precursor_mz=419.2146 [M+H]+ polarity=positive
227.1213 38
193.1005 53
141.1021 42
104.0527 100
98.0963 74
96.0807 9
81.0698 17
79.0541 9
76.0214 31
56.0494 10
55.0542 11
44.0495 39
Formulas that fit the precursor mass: C18H34N4O3S2 (+0.2 ppm), C25H32ClFO2 (-0.4 ppm), C16H36FN2O5PS (+1.6 ppm), C18H32ClFN6S (-2.0 ppm), C18H29ClF2N6O (+3.3 ppm); 56 CHNOPSFCl formulas within 5 ppm. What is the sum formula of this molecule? C18H34N4O3S2. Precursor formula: C18H35N4O3S2+. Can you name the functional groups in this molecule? tertiary amine; sulfonamide; urea; thioether; piperidine. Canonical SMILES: CS(=O)(=O)NCC1CCCCN1C(=O)NCC1(N2CCSCC2)CCCC1. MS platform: Orbitrap ID-X, MSn scans merged into one pseudo-MS2. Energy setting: NCE 20/30/40/60 merged.
